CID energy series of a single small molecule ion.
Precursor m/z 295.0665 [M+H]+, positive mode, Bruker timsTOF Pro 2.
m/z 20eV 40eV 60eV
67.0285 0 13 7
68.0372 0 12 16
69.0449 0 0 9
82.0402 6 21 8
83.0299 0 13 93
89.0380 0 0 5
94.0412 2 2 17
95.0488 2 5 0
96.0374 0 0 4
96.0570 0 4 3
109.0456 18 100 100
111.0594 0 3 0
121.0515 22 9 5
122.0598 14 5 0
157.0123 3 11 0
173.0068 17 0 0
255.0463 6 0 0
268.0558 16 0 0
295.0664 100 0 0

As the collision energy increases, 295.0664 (C12H12FN4O2S+) gives way to 109.0456 (C7H6F+) as the dominant ion.
FORMULA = C12H11FN4O2S
SMILES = Fc1cc(C)cc(S(=O)(=O)Nc2cnn(CC#N)c2)c1
